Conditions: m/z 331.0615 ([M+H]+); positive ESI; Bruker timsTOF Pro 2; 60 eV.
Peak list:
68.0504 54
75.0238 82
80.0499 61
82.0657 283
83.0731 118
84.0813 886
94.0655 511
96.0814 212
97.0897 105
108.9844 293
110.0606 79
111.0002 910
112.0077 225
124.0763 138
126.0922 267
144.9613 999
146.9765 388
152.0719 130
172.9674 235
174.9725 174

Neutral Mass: 330.0538
Fragments: 144.9613 C6H3Cl2+, 111.0002 C6H4Cl+, 84.0813 C5H10N+
Formula: C14H16Cl2N2O3
Smiles: C1CC(C(N)=O)CN(C(=O)COc2ccc(Cl)cc2Cl)C1
